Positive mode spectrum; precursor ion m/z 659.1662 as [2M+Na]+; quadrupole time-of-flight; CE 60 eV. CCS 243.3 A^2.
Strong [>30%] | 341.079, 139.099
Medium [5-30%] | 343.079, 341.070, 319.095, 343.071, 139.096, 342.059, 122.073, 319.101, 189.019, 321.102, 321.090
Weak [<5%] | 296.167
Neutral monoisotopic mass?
318.0884
Precursor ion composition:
C30H30Cl2N8NaO4+
Empirical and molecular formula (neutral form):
C15H15ClN4O2
Which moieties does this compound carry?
amide; benzene ring; aryl chloride
Translate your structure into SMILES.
O=C(NCc1nnc2n1CCC2)C1Cc2cc(Cl)ccc2O1
